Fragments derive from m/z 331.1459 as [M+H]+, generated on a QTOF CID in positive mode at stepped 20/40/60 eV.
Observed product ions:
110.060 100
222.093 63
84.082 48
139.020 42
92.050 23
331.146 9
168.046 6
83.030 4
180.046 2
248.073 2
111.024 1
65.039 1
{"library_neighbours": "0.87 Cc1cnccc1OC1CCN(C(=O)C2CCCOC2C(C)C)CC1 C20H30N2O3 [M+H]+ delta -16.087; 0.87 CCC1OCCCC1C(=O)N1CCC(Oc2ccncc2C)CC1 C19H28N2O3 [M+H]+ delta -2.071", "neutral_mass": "330.1380", "candidate_formulas": "C18H19FN2O3 (+2.0 ppm), C15H26ClF3S (-2.9 ppm), C13H25F2O5P (-6.5 ppm), C11H22N8S2 (-6.8 ppm); 58 CHNOPSFCl formulas within 10 ppm", "formula": "C18H19FN2O3", "fragments": "222.093 C12H13FNO2+; 139.020 C7H4FO2+; 110.060 C6H8NO+; 92.050 C6H6N+; 84.082 C5H10N+", "diagnostic_ions": "84.082 = tetrahydropyridinium (piperidine type)", "smiles": "Cc1cccc(OC2CCN(C(=O)c3c(O)cccc3F)CC2)n1", "name": "3-fluoro-2-{4-[(6-methylpyridin-2-yl)oxy]piperidine-1-carbonyl}phenol"}
